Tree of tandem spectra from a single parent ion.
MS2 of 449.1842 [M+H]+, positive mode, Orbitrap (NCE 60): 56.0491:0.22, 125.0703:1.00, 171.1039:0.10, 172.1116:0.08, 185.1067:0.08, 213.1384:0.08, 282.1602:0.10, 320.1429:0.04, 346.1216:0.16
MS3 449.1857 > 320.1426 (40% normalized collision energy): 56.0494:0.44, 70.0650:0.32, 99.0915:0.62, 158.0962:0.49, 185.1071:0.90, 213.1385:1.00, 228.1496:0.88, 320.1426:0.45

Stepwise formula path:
C21H29N4O5S+ -(C5H7NO3)-> C16H22N3O2S+
1. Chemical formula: C21H28N4O5S
2. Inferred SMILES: CC(NC(=O)N1CCCN(C2=NS(=O)(=O)C(c3ccc(C)cc3)=C2C)CC1)C(=O)OC
3. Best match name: METHYL N-({4-[4-METHYL-5-(4-METHYLPHENYL)-1,1-DIOXIDO-3-ISOTHIAZOLYL]-1,4-DIAZEPAN-1-YL}CARBONYL)ALANINATE
